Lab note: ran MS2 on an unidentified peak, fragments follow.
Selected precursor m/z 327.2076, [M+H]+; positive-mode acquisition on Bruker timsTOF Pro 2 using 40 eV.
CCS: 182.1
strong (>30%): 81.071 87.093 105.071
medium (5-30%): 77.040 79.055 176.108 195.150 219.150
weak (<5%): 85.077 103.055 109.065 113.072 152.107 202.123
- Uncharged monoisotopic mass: 326.1994
- Formula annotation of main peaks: 105.071 C8H9+; 87.093 C4H11N2+; 81.071 C6H9+
- For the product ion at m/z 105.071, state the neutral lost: C12H18N2O2
- What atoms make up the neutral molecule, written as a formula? C20H26N2O2
- Proposed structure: Cc1ccc(CC(=O)N2CCN(C(=O)C3CC=CCC3)CC2)cc1
